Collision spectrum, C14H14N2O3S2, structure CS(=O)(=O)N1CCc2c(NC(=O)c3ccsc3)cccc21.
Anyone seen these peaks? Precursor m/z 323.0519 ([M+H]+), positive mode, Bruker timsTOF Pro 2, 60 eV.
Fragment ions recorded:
{m/z 82.9958 (164) = C4H3S+, m/z 104.0502 (25) = C7H6N+, m/z 110.9909 (999) = C5H3OS+, m/z 116.0503 (42) = C8H6N+, m/z 117.0579 (35) = C8H7N+, m/z 131.0614 (52) = C8H7N2+}
